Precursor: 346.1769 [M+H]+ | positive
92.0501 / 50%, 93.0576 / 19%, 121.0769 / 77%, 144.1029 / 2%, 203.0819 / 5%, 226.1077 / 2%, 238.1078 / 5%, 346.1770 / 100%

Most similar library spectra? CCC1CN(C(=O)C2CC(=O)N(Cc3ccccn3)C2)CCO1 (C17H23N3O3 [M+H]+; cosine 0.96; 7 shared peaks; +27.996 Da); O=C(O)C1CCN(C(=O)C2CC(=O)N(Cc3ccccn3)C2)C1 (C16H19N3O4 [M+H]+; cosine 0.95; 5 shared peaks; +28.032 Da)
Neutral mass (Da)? 345.1689
What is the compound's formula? C18H23N3O4
Connectivity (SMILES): c1cccc(CN2CC(C(=O)N3CCC(C(=O)OC)CC3)CC2=O)n1
MS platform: Bruker timsTOF Pro 2
Energy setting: stepped 20/40/60 eV
CCS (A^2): 184.3
